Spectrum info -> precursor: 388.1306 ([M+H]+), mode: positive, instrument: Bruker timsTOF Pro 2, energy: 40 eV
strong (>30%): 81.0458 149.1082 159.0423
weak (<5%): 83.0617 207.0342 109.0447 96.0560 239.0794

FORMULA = C17H20F3N3O2S
FRAGMENTS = 159.0423 C8H6F3+; 83.0617 C4H7N2+
SMILES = n1c(CNS(=O)(=O)Cc2cccc(C(F)(F)F)c2)ccn1C1CCCC1
